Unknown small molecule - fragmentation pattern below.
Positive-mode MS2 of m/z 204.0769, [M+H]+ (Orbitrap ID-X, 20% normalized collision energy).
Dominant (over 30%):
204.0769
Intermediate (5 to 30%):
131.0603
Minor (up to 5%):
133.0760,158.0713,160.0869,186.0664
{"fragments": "186.0664 C10H8N3O+; 158.0713 C9H8N3+", "neutral_losses": "H2O (water) to 186.0664; CH2O2 (formic acid (or H2O + CO)) to 158.0713", "formula": "C10H9N3O2", "smiles": "O=C(O)c1cc2nccc(C3CC3)n2n1"}
